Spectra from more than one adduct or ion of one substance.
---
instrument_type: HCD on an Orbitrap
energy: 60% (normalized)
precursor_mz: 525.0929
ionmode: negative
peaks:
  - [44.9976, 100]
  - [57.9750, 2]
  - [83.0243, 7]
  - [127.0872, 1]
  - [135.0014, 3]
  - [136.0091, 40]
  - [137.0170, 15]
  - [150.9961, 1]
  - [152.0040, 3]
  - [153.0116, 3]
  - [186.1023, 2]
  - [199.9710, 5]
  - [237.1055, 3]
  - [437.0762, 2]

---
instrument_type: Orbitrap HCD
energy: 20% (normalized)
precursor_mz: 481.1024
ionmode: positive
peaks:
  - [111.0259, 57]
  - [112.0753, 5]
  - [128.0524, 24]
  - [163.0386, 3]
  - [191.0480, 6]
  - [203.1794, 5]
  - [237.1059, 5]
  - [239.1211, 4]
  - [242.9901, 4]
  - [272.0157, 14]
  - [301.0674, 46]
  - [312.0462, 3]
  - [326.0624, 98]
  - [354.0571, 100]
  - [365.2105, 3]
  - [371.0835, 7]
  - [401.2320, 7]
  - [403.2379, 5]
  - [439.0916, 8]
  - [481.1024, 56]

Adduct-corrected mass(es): 480.0947 from 525.0929 as [M+HCOO]-, 480.0951 from 481.1024 as [M+H]+.
formula: C20H24N4O4S3
fragments: from the [M+H]+ precursor, 354.0571 C14H16N3O4S2+, 326.0624 C13H16N3O3S2+, 301.0674 C12H17N2O3S2+, 128.0524 C6H10NS+, 111.0259 C6H7S+
smiles: Cc1nc(-c2cc(S(=O)(=O)N3CCC(C(=O)NCCc4cccs4)CC3)c(C)s2)no1
